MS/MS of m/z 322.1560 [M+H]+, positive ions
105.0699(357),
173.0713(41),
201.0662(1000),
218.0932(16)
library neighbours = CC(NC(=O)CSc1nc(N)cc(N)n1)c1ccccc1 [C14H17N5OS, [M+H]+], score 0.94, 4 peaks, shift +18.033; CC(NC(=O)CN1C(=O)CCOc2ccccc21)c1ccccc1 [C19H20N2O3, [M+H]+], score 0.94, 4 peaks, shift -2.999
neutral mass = 321.1477
candidate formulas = C12H19N9S (+1.0 ppm), C11H21ClFN7O (+2.2 ppm), C18H24ClNO2 (-2.6 ppm), C19H19N3O2 (+3.1 ppm); 18 CHNOPSFCl formulas within 5 ppm
formula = C19H19N3O2
precursor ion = C19H20N3O2+
fragments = 201.0662 C11H9N2O2+, 173.0713 C10H9N2O+, 105.0699 C8H9+
smiles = CC(NC(=O)CCc1nc2ccccc2c(=O)[nH]1)c1ccccc1
instrument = Orbitrap ID-X
collision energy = 30% (normalized)
